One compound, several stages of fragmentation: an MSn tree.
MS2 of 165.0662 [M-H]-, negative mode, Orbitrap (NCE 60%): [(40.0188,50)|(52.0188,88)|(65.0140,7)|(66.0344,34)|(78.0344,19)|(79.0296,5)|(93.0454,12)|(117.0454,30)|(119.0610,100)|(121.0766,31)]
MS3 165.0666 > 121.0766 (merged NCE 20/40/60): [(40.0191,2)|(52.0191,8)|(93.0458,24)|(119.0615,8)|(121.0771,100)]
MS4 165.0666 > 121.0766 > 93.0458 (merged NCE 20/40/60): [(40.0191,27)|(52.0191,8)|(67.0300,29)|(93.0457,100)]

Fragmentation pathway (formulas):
C8H9N2O2- -(CO2)-> C7H9N2- -(C2H4)-> C5H5N2-
1. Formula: C8H10N2O2
2. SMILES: C1CCc2c(C(=O)O)n[nH]c2C1
